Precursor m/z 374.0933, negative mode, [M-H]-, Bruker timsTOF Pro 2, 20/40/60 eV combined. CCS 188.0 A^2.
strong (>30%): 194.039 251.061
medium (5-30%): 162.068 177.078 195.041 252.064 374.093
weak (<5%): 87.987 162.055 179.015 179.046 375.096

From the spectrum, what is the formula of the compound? C16H17N5O4S
Structure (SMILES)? N(Cc1ccco1)C(=O)NC(=O)CSc1nnc(-c2ccoc2C)n1C
